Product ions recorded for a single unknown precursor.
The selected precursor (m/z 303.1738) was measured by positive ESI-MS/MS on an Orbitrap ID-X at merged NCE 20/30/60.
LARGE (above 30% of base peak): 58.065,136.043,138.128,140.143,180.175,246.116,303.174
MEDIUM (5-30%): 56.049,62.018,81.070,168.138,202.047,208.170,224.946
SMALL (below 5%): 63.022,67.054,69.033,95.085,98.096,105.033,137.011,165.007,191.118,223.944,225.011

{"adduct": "[M+H]+", "precursor_ion": "C14H27N2O3S+", "formula": "C14H26N2O3S", "smiles": "CC(C)(NS(C)(=O)=O)C(=O)N1CCC2(CCCC2)CC1"}
